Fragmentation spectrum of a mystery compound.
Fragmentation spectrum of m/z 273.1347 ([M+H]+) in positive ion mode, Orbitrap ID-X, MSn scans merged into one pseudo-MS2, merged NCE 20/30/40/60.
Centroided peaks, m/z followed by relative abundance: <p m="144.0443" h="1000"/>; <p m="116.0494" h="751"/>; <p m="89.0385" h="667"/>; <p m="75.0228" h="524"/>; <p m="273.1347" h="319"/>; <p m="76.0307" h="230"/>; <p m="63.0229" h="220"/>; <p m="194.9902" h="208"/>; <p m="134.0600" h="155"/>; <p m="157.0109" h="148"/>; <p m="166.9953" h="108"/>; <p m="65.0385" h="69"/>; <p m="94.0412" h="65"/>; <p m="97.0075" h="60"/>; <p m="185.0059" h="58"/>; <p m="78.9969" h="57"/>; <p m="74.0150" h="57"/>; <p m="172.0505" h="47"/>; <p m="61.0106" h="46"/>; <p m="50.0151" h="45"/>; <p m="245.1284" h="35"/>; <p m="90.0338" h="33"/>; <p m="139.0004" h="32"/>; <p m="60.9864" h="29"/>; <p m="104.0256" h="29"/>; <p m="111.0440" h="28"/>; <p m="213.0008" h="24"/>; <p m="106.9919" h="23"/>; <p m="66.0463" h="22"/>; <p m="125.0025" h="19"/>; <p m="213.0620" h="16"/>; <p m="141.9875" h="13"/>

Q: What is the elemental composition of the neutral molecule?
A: C14H16N4O2
Q: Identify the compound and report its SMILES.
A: COC1CCN(C(=O)c2cccc(-n3ccnn3)c2)C1
